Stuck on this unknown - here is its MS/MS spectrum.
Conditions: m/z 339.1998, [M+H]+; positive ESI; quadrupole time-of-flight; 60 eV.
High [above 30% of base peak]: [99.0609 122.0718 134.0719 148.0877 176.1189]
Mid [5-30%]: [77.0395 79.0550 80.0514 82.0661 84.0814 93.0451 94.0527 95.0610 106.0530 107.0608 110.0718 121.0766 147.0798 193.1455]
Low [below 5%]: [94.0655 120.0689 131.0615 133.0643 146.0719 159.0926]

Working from [M+H]+: M = 339.1998 - 1.0073 = 338.1925 Da.
Candidate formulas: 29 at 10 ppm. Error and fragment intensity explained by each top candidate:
C17H24F2N4O +2.1 ppm, 100%
C17H27FN4S -4.5 ppm, 100%
C20H23FN4 +5.5 ppm, 100%
Same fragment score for C17H24F2N4O and C20H23FN4; reported formula C17H24F2N4O (error +2.1 ppm, RDBE 7).
MS2 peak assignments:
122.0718 C6H8N3+, loss of C11H17F2NO
121.0766 C7H9N2+, loss of C10H16F2N2O
110.0718 C5H8N3+, loss of C12H17F2NO
107.0608 C6H7N2+, loss of C11H18F2N2O
99.0609 C6H8F+, loss of C11H17FN4O
93.0451 C5H5N2+, loss of C12H20F2N2O
84.0814 C5H10N+, loss of C12H15F2N3O; tetrahydropyridinium (piperidine type)
Which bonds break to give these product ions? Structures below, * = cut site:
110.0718 *N(*)c1ccc(C)nn1
93.0451 *c1ccc(C)nn1
84.0814 *C1CCCN(*)C1
What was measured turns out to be N(C(=O)C1CCCC(F)(F)C1)C1CCCN(c2ccc(C)nn2)C1, i.e. C17H24F2N4O.
